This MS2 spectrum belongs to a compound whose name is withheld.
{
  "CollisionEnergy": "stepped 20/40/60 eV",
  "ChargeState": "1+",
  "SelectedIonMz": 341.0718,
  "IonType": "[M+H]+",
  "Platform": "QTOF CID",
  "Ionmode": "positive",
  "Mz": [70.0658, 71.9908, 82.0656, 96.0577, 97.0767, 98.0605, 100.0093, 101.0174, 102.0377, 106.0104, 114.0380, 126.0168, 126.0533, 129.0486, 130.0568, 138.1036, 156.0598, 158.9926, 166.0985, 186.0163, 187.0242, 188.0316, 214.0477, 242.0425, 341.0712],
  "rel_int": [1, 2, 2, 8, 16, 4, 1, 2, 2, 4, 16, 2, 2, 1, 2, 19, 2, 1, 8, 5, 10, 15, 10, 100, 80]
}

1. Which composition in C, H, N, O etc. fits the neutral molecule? C11H15F3N4OS2
2. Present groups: amide; aniline nitrogen; thioether; pyrrolidine; trifluoromethyl
3. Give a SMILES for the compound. CC(Sc1nnc(N2CCCC2)s1)C(=O)NCC(F)(F)F
